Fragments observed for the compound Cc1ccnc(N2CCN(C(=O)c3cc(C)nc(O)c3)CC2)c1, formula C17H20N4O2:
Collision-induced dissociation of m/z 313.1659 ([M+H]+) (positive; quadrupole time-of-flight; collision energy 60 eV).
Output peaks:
(65.0391, 9%)
(67.0185, 12%)
(80.0501, 46%)
(92.0501, 59%)
(94.0656, 6%)
(108.0449, 100%)
(108.0814, 4%)
(109.0765, 18%)
(121.0764, 18%)
(133.0767, 19%)
(135.0565, 4%)
(135.0921, 53%)
(136.0398, 26%)
(143.0613, 4%)
(147.0918, 4%)
(179.0822, 4%)
Ion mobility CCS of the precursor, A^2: 173.9
